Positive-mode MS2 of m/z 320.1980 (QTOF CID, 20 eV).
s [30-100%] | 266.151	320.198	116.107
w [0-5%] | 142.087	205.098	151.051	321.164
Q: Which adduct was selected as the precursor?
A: [M+H]+
Q: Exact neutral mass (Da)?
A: 319.1896
Q: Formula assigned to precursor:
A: C17H26N3O3+
Q: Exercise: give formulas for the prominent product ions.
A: 266.151 C13H20N3O3+, 205.098 C11H13N2O2+, 142.087 C7H12NO2+, 116.107 C6H14NO+
Q: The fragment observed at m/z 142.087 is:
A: C7H12NO2+
Q: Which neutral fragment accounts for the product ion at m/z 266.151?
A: C4H6
Q: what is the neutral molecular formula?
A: C17H25N3O3
Q: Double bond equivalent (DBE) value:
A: 7
Q: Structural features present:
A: urea, pyridine
Q: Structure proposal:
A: CC1CN(C(=O)NCc2ccnc(OCC3CC3)c2)CCCO1
Q: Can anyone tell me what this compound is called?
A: N-{[2-(cyclopropylmethoxy)pyridin-4-yl]methyl}-2-methyl-1,4-oxazepane-4-carboxamide
